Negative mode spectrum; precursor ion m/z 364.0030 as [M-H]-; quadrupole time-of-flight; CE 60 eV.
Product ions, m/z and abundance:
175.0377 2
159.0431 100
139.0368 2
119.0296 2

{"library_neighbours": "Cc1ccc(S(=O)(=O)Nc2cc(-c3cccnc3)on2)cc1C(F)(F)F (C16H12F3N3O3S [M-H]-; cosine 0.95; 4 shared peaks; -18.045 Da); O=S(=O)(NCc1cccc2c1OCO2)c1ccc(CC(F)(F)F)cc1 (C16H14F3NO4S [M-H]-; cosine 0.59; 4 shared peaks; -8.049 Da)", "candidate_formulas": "C12H5ClF5N5O (0.0 ppm), C14H11ClF3NO3S (+0.7 ppm), C9H5F6N3O6 (+5.5 ppm); 147 CHNOPSFCl formulas within 10 ppm", "formula": "C14H11ClF3NO3S", "smiles": "Cc1ccc(S(=O)(=O)Nc2c(O)cccc2Cl)cc1C(F)(F)F"}
